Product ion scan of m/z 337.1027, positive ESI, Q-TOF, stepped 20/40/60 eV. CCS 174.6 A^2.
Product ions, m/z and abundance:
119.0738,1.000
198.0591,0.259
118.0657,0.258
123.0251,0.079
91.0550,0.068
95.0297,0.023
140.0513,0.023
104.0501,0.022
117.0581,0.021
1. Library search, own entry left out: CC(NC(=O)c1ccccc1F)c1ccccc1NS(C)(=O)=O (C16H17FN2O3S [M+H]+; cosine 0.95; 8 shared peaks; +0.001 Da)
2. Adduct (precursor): [M+H]+
3. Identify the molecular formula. C16H17FN2O3S
4. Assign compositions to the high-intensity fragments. 123.0251 C7H4FO+
5. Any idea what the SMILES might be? CC(NC(=O)c1ccc(F)cc1)c1ccccc1NS(C)(=O)=O
